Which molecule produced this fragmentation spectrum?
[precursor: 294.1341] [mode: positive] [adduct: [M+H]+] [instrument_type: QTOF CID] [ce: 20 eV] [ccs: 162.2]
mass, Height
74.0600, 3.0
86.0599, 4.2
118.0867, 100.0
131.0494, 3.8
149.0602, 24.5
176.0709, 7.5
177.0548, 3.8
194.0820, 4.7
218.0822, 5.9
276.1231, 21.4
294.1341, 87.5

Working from [M+H]+: M = 294.1341 - 1.0073 = 293.1268 Da.
22 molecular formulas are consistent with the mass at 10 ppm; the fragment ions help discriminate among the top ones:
C15H19NO5 +1.7 ppm, 100%
C9H20N5O4P +5.2 ppm, 84%
C13H16FN5O2 -6.8 ppm, 82%
C8H16FN7O4 +7.0 ppm, 100%
Tie-break: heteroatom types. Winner C15H19NO5 (+1.7 ppm, RDBE 7); runner-up C8H16FN7O4 needs more element kinds.
Assign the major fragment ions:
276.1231 C15H18NO4+, loss of water (H2O)
218.0822 C12H12NO3+, loss of C3H8O2
194.0820 C10H12NO3+, loss of C5H8O2
177.0548 C10H9O3+, loss of C5H11NO2
176.0709 C10H10NO2+, loss of C5H10O3
149.0602 C9H9O2+, loss of C6H11NO3
131.0494 C9H7O+, loss of C6H13NO4
118.0867 C5H12NO2+, loss of C10H8O3
86.0599 C4H8NO+, loss of C11H12O4
Fragment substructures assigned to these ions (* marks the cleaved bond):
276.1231 *C(=O)c1ccc(CCC(=O)NC2COCC2OC)cc1
218.0822 *CC(*)NC(=O)CCc1ccc(C(=O)O)cc1
194.0820 *NC(=O)CCc1ccc(C(=O)O)cc1
177.0548 *C(=O)CCc1ccc(C(=O)O)cc1
Output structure c1(CCC(=O)NC2COCC2OC)ccc(C(=O)O)cc1, formula C15H19NO5.
Stereochemistry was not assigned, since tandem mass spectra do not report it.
